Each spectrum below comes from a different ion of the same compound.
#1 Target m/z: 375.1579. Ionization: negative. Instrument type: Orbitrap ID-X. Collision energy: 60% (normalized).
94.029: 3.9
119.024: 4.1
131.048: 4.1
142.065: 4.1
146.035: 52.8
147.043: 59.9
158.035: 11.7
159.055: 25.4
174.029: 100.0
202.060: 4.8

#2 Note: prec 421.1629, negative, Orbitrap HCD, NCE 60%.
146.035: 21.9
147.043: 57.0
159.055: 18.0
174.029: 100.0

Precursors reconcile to 376.1652 from 375.1579 as [M-H]-; 376.1647 from 421.1629 as [M+HCOO]-.
- Give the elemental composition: C20H20N6O2
- Assign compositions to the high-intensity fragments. from the [M-H]- precursor, 159.055 C7H5N5-
- Canonical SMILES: COc1ccc(NC(=O)CCCc2c[nH]c3ccccc23)cc1-n1cnnn1
